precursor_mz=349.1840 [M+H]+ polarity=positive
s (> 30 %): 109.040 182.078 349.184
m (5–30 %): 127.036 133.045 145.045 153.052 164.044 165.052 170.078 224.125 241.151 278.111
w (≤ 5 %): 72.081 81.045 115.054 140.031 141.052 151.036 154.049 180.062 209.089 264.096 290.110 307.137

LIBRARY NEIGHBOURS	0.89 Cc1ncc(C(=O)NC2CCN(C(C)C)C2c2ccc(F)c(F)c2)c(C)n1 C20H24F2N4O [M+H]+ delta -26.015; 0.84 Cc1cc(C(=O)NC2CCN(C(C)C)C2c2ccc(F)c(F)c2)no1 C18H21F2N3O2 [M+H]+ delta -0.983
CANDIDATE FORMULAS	C18H22F2N4O (+1.6 ppm), C20H28O3S (+2.3 ppm), C16H27F2N2O2P (-3.2 ppm); 45 CHNOPSFCl formulas within 10 ppm
FORMULA	C18H22F2N4O
RDBE	9
GROUPS	amide, tertiary amine, benzene ring, pyrrolidine, imidazole, aryl fluoride
SMILES	Cc1nc(C(=O)NC2CCN(C(C)C)C2c2ccc(F)c(F)c2)c[nH]1
INSTRUMENT	Bruker timsTOF Pro 2
COLLISION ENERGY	20/40/60 eV combined
CCS	186.9
